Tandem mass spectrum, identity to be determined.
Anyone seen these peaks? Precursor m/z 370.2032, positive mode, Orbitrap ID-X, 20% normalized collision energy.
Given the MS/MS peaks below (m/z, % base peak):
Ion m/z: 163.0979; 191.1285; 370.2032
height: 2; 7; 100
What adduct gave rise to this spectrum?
[M+H]+
Deduce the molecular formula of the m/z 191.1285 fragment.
C10H15N4+
Single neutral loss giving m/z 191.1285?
C10H10FNO
Best-fit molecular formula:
C20H24FN5O
Present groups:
amide, primary amine, benzene ring, pyrrolidine, pyrimidine, aryl fluoride
Give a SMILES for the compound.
C1CC(N)CN1c1nc(C(=O)N2CCCc3cc(F)ccc32)nc(C)c1C
